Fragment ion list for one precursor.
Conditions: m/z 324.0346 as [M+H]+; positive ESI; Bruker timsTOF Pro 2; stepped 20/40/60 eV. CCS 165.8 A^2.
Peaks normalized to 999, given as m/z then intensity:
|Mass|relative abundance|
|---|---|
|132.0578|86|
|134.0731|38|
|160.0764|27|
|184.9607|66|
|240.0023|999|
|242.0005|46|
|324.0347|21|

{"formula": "C13H14BrN3O2", "smiles": "Cc1nnc(CN2CCOc3ccc(Br)cc3C2)o1", "name": "7-bromo-4-[(5-methyl-1,3,4-oxadiazol-2-yl)methyl]-2,3,4,5-tetrahydro-1,4-benzoxazepine"}
